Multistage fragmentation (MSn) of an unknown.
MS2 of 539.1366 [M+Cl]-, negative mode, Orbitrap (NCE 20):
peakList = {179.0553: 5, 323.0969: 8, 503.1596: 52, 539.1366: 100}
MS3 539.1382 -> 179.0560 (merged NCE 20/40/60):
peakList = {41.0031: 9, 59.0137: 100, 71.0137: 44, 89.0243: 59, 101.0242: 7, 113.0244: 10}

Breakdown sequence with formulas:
C18H32ClO16- -(C12H21ClO10)-> C6H11O6-
Formula: C18H32O16
Class: Organic oxygen compounds > Organooxygen compounds > Carbohydrates and carbohydrate conjugates
Name: Melezitose
Smiles: OCC1OC(OC2C(O)C(CO)OC2(CO)OC2OC(CO)C(O)C(O)C2O)C(O)C(O)C1O
